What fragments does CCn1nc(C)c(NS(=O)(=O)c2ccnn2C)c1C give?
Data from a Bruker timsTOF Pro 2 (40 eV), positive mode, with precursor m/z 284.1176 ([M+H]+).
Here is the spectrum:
strong (>30%): 124.088 [C6H10N3+]
medium (5-30%): 83.061 [C4H7N2+] 98.085 107.061 [C6H7N2+] 138.103 [C7H12N3+]
weak (<5%): 70.067 97.077 [C5H9N2+] 110.072 [C5H8N3+] 111.080 139.111
Ion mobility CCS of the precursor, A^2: 161.8
